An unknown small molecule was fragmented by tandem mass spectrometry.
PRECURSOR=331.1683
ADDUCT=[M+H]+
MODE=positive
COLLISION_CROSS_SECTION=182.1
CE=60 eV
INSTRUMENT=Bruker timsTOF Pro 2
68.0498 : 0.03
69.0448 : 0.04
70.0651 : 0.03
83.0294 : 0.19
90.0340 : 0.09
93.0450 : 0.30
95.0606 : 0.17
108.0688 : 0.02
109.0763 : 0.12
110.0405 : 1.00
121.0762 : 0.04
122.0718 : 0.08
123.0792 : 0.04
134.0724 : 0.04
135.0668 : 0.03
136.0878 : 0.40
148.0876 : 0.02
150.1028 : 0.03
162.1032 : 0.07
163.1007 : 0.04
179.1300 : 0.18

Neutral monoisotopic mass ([M+H]+): 331.1683 - 1.0073 = 330.1610 Da
Candidates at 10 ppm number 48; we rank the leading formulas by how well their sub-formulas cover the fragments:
C13H20F2N6O2 -1.7 ppm, 100%
C16H19FN6O +1.8 ppm, 100%
C14H24FN4O2P -3.2 ppm, 100%
C15H24ClFN4O -3.8 ppm, 100%
C15H23FN2O5 +5.8 ppm, 100%
Peak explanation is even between C16H19FN6O and C13H20F2N6O2. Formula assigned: C16H19FN6O (+1.8 ppm, RDBE 10).
The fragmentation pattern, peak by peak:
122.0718 C6H8N3+, loss of C10H12FN3O
121.0762 C7H9N2+, loss of C9H11FN4O
110.0405 C6H5FN+, loss of C10H15N5O
109.0763 C6H9N2+, loss of C10H11FN4O
95.0606 C5H7N2+, loss of C11H13FN4O
93.0450 C5H5N2+, loss of C11H15FN4O
90.0340 C6H4N+, loss of C10H16FN5O
This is N-[(3-fluoropyridin-2-yl)methyl]-4-(2-methylpyrimidin-4-yl)piperazine-1-carboxamide (C16H19FN6O): Cc1nccc(N2CCN(C(=O)NCc3ncccc3F)CC2)n1
